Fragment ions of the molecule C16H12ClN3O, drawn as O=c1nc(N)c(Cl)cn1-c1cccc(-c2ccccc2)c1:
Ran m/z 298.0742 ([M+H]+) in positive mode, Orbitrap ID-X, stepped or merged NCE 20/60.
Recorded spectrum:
strong (above 30% of base peak):
298.0751 [C16H13ClN3O+]
medium (5-30%):
152.0622 [C12H8+], 153.0700 [C12H9+], 171.0807, 180.0812, 219.0923 [C15H11N2+], 220.0998 [C15H12N2+], 255.0690 [C15H12ClN2+]
weak (below 5%):
146.0117 [C4H5ClN3O+], 181.0764, 192.0811, 281.0487 [C16H10ClN2O+]
